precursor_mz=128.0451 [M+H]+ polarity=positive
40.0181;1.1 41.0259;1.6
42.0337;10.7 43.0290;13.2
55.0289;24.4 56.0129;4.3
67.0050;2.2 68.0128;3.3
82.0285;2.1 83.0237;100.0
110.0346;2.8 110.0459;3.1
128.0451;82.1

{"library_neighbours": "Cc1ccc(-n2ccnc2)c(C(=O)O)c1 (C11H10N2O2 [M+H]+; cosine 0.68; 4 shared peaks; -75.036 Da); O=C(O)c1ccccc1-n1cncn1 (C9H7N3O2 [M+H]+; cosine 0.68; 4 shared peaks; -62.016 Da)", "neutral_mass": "127.0382", "candidate_formulas": "C4H5N3O2 (-2.8 ppm)", "formula": "C4H5N3O2", "rdbe": "4", "name": "1-Methyl-1H-1,2,4-triazole-3-carboxylic acid", "smiles": "Cn1cnc(C(=O)O)n1", "instrument": "Orbitrap ID-X", "collision_energy": "NCE 60%"}
